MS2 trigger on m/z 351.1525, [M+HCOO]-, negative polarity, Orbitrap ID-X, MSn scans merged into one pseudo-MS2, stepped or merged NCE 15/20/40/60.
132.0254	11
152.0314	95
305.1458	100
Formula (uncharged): C17H20F2N2O. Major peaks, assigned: 305.1458 C17H19F2N2O-; 152.0314 C8H4F2N-; 132.0254 C8H3FN-. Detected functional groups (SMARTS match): amide; benzene ring; indole; aryl fluoride. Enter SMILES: CC1(C)CCC(NC(=O)c2cc3c(F)cc(F)cc3[nH]2)CC1.
